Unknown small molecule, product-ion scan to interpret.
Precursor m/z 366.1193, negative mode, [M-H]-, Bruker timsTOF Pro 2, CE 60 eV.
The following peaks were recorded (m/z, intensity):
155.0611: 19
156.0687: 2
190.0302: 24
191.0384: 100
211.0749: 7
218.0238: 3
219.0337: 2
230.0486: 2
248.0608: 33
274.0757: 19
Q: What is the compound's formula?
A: C18H20ClF2N3O
Q: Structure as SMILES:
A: Cc1[nH]c(-c2cccc(Cl)c2)nc1C(=O)N(C)C1CCC(F)(F)CC1
